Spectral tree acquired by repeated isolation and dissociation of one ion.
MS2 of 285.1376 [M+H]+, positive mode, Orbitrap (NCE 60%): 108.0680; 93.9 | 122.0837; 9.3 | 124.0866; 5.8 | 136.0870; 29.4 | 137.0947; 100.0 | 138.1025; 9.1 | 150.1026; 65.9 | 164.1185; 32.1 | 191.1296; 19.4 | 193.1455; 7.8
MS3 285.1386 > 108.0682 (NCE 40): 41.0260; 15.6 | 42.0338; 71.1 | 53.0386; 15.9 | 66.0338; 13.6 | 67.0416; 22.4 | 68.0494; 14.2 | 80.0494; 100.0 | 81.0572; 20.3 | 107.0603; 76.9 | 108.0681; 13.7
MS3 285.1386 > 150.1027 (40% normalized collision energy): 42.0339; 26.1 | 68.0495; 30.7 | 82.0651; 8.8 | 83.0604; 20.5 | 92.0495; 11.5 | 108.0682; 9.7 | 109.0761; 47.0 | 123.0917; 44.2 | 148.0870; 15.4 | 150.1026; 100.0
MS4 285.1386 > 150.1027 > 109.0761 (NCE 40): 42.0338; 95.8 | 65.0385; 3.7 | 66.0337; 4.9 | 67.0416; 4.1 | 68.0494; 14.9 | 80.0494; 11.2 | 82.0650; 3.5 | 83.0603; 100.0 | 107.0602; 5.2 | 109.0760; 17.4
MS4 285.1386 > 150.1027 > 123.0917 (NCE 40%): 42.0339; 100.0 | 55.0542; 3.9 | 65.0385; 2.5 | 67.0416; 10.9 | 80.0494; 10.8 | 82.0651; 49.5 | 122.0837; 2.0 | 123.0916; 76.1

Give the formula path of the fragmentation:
C12H21N4O2S+ -(C6H13N2O2S)-> C6H8N2+
C12H21N4O2S+ -(C4H9NO2S)-> C8H12N3+ -(C2H3N)-> C6H9N2+
C12H21N4O2S+ -(C4H9NO2S)-> C8H12N3+ -(CHN)-> C7H11N2+
1. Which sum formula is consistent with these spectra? C12H20N4O2S
2. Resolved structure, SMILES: CCS(=O)(=O)N1CCN(c2cc(C)nc(C)n2)CC1
